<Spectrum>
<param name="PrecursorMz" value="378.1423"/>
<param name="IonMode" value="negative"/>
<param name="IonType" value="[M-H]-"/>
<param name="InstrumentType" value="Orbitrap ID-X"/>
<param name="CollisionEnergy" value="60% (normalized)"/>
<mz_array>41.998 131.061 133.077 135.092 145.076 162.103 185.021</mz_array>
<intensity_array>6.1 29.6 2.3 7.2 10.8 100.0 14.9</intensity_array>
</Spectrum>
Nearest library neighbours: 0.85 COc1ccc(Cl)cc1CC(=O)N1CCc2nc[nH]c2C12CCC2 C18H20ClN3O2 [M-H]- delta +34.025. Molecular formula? C19H20F3N3O2. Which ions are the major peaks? 162.103 C9H12N3-, 145.076 C9H9N2-, 135.092 C8H11N2-, 131.061 C8H7N2-, 41.998 CNO-. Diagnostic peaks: 41.998 = cyanate. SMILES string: O=C(Cc1ccc(C(F)(F)F)cc1)N1CCc2[nH]cnc2C12CCOCC2.
